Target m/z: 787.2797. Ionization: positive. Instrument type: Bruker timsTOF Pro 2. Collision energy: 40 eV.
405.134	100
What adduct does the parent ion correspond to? [2M+Na]+
Q: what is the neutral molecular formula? C20H19FN4O3
